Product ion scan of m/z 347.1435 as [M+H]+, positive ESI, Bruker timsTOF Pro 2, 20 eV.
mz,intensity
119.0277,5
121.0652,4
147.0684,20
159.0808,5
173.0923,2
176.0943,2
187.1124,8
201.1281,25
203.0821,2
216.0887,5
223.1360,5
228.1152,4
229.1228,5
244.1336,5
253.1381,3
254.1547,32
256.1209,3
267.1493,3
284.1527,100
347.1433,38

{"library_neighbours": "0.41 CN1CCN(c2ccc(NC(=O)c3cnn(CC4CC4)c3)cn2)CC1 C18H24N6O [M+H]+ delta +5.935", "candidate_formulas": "C18H22N2O3S (+3.2 ppm), C20H20F2O3 (-5.3 ppm), C13H29Cl2N2O2P (+5.4 ppm), C23H22OS (-8.4 ppm); 77 CHNOPSFCl formulas within 10 ppm", "formula": "C18H22N2O3S", "rdbe": "9", "groups": "methoxy, benzene ring", "smiles": "COc1ccc(C2(c3nc(CS(C)=O)no3)CC3(CCC3)C2)cc1"}
